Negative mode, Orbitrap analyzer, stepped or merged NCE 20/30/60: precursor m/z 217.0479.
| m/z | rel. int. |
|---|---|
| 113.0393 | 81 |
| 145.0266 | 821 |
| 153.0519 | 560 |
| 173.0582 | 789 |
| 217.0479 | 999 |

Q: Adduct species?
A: [M-H]-
Q: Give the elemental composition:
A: C10H9F3O2
Q: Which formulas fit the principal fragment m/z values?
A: 173.0582 C9H8F3-; 153.0519 C9H7F2-; 145.0266 C7H4F3-; 113.0393 C9H5-
Q: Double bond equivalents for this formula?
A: 5
Q: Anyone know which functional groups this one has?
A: carboxylic acid, benzene ring, trifluoromethyl
Q: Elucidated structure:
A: CC(C(=O)O)c1ccc(C(F)(F)F)cc1
Q: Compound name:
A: 2-[4-(trifluoromethyl)phenyl]propanoic acid
